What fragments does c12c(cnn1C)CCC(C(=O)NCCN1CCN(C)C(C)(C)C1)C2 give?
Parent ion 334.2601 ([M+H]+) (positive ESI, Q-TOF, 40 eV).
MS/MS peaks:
- Major (30-100%): 206.1294 [C11H16N3O+]
- Moderate (5-30%): 162.1035 [C9H12N3+] 135.0925 [C8H11N2+] 98.0609 [C5H8NO+]
- Minor (0-5%): 334.2609 [C18H32N5O+] 277.2025 [C15H25N4O+] 145.0767 [C9H9N2+] 129.1397 [C7H17N2+]
CCS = 177.5
